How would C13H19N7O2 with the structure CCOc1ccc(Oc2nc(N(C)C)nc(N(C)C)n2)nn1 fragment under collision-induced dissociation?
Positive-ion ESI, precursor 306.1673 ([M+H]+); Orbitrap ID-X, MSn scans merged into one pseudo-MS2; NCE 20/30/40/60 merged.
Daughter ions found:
71.0602:13 72.0443:79 96.0554:95 165.0770:18[C7H9N4O+] 184.1193:18[C7H14N5O+] 193.1083:13 261.1093:93[C11H13N6O2+] 306.1673:100[C13H20N7O2+]
